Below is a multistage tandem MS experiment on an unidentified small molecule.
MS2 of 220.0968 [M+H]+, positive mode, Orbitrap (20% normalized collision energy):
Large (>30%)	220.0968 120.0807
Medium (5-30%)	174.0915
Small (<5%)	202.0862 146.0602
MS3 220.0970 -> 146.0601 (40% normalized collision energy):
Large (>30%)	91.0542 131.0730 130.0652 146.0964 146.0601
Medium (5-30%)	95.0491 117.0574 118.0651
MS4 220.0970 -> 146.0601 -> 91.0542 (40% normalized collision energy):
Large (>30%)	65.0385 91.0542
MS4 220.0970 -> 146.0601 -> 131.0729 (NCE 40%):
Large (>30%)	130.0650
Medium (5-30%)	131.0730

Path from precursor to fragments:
C12H14NO3+ -(C3H6O2)-> C9H8NO+ -(C2HNO)-> C7H7+
1. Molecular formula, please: C12H13NO3
2. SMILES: Cc1cccc(N2CC(C(=O)O)CC2=O)c1
